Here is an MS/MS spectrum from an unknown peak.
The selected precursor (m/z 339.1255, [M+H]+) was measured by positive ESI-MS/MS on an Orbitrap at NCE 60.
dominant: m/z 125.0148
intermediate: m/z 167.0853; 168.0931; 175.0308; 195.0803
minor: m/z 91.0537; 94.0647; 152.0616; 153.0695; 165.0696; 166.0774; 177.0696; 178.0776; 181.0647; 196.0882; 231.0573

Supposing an [M+H]+ ion, M works out to 339.1255 - 1.0073 = 338.1182 Da.
formula_candidates=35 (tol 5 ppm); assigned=C20H19ClN2O; error=-1.1 ppm; rdbe=12
MS2 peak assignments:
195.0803 C14H11O+, loss of C6H9ClN2
181.0647 C13H9O+, loss of C7H11ClN2
178.0776 C14H10+, loss of C6H10ClN2O
168.0931 C13H12+, loss of C7H8ClN2O
167.0853 C13H11+, loss of C7H9ClN2O
153.0695 C12H9+, loss of C8H11ClN2O
125.0148 C7H6Cl+, loss of C13H14N2O; chlorobenzyl
Each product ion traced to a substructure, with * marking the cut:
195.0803 *Cc1cccc(OCc2ccccc2*)c1
181.0647 *c1cccc(OCc2ccccc2*)c1
125.0148 *Cc1ccccc1Cl
Identified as c1(CNCc2cccc(OCc3ccccc3Cl)c2)cccnc1 (molecular formula C20H19ClN2O).
